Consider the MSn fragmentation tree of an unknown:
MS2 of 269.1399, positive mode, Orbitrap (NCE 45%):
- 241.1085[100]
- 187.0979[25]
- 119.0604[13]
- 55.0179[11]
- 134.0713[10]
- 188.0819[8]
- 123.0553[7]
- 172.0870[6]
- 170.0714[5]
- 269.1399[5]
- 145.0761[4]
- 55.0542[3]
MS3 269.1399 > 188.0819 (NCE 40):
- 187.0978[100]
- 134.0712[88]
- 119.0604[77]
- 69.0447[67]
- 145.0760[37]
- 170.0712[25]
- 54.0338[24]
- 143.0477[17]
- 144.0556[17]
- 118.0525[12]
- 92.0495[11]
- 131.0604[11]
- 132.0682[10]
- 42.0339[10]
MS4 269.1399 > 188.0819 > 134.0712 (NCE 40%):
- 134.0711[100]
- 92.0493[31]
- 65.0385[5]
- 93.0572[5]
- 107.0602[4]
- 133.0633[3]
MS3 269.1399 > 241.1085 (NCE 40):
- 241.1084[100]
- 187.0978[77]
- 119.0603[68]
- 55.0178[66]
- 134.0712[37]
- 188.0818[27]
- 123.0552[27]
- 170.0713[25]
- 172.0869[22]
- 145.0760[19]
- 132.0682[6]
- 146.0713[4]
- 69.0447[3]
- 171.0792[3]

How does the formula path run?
C15H17N4O+ -(C2H4)-> C13H13N4O+
Adduct	[M+H]+
Formula	C15H16N4O
Smiles	c1ccc2c(c1)ncn2CCc1noc(C2CCC2)n1
